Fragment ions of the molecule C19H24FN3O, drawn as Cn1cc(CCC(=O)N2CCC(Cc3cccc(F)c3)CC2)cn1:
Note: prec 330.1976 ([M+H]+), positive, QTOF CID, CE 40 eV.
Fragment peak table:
below 5%:
109.077 / 137.071 [C7H9N2O+] / 149.077 [C10H10F+]
5-30%:
109.045 [C7H6F+] / 135.061 [C9H8F+]
above 30% of base peak:
95.061 [C5H7N2+] / 194.134 [C12H17FN+]
CCS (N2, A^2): 174.0
